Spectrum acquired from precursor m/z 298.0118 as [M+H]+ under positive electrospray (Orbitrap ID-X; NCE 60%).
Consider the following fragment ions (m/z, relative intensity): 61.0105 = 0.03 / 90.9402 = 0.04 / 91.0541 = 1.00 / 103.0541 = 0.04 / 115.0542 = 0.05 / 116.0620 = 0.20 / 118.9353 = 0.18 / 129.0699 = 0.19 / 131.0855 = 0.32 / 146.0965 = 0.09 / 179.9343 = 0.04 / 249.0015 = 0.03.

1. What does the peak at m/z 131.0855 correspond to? C10H11+
2. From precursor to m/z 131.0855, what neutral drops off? C3H2ClNOS2
3. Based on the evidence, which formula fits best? C13H12ClNOS2
4. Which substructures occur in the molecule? aniline nitrogen; benzene ring; aryl chloride
5. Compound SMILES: CC1c2ccccc2CCN1c1ssc(=O)c1Cl
